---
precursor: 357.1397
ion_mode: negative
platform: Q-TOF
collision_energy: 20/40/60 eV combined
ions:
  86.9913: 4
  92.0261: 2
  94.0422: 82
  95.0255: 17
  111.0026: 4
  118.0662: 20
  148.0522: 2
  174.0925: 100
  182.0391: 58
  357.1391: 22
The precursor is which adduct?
[M-H]-
Best-matching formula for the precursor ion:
C18H21N4O2S-
For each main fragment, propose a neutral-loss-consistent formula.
182.0391 C7H8N3OS-; 174.0925 C11H12NO-; 118.0662 C8H8N-
Give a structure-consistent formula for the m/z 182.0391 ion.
C7H8N3OS-
For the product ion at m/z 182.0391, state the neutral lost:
C11H13NO
What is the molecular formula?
C18H22N4O2S
Connectivity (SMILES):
CCC(=O)Nc1ccc(C(C)NC(=O)C(C)Sc2ncccn2)cc1
